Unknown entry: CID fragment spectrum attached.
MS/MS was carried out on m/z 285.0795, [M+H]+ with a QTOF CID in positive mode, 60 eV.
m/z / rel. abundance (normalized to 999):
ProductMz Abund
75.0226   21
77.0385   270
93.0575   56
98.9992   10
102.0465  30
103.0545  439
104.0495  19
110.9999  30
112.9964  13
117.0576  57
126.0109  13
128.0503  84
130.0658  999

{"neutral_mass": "284.0716", "fragments": "130.0658 C9H8N+; 128.0503 C9H6N+; 77.0385 C6H5+", "diagnostic_ions": "130.0658 = indolylmethyl (quinolinium), 77.0385 = phenyl", "formula": "C16H13ClN2O", "rdbe": "11", "groups": "amide, benzene ring, indole, aryl chloride", "smiles": "O=C(Cc1c[nH]c2ccccc12)Nc1cccc(Cl)c1", "name": "N-(3-chlorophenyl)-2-(1H-indol-3-yl)acetamide"}
